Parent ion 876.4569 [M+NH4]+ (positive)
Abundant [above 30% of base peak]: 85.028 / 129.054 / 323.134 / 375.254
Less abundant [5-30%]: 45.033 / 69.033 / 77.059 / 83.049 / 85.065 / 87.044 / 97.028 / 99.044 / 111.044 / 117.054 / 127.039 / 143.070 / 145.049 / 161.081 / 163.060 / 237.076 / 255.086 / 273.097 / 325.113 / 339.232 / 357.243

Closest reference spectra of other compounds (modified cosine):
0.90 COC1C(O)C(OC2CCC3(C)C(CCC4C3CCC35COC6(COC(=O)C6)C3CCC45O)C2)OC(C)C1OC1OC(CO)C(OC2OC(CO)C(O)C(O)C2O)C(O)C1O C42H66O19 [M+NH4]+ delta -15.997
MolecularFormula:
C42H66O18
Precursor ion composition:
C42H70NO18+
What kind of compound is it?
Steroid lactones
Annotated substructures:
lactone, alcohol, methoxy, glycoside, steroid-type tetracycle
Structure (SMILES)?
COC1C(O)C(OC2CCC3(C)C(CCC4C3CCC3(C)C(C5=CC(=O)OC5)CCC43O)C2)OC(C)C1OC1OC(COC2OC(CO)C(O)C(O)C2O)C(O)C(O)C1O
Record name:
Thevetin B
Occurrence, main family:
Apocynaceae
Which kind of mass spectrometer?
Orbitrap ID-X
Collision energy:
merged NCE 15/20/60
